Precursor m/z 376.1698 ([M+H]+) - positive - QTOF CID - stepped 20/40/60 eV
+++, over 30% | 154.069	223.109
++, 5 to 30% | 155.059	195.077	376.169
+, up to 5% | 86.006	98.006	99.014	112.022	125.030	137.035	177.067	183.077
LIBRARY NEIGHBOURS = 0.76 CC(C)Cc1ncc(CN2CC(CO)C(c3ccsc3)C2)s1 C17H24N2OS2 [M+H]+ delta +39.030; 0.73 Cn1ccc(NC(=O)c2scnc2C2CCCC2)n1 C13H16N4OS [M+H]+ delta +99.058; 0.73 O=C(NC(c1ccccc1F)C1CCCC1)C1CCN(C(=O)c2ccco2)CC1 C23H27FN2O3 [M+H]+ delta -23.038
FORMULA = C19H25N3O3S
FRAGMENTS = 223.109 C11H15N2O3+, 195.077 C9H11N2O3+, 177.067 C9H9N2O2+, 154.069 C8H12NS+, 125.030 C6H7NS+, 86.006 C3H4NS+
SMILES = CCOC(=O)C1=C(C)N(C2CC2)C(=O)NC1c1cnc(C2CCCC2)s1
